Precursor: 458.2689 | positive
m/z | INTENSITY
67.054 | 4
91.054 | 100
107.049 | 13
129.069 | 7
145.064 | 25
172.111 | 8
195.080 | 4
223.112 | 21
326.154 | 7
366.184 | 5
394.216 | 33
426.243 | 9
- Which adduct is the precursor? [M+H]+
- Neutral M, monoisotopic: 457.2617
- From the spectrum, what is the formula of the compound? C30H35NO3
- Identify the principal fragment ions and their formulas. 426.243 C29H32NO2+, 394.216 C28H28NO+, 223.112 C16H15O+, 172.111 C12H14N+, 145.064 C10H9O+, 129.069 C10H9+, 107.049 C7H7O+, 91.054 C7H7+
- Losses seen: CH4O (methanol) to 426.243
- Predicted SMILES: COC(OC)C1CCN(c2ccc(C3c4ccc(O)cc4CCC3c3ccccc3)cc2)CC1
- Best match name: (5R,6S)-5-(4-(4-(Dimethoxymethyl)piperidin-1-yl)phenyl)-6-phenyl-5,6,7,8-tetrahydronaphthalen-2-ol
- Instrument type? Orbitrap ID-X
- CE: NCE 60%
